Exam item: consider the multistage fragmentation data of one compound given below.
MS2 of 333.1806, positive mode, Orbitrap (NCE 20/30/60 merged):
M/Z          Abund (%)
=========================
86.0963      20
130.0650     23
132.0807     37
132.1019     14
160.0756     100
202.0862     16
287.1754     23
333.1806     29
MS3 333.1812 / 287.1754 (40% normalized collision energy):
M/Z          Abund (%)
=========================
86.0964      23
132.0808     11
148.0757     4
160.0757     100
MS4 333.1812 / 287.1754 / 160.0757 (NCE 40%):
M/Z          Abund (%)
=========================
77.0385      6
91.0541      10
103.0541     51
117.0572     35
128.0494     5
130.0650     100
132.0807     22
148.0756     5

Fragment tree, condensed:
C18H25N2O4+, minus CH2O2 gives C17H23N2O2+, minus C7H13NO gives C10H10NO+
1. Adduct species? [M+H]+
2. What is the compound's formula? C18H24N2O4
3. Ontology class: Amino acids, peptides, and analogues
4. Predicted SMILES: N(C(=O)CCn1ccc2cccc(OC)c21)C(CC(C)C)C(=O)O
5. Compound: (2S)-2-))3-(7-Methoxy-1H-indol-1-YL)propanoyl(amino-4-methylpentanoic acid
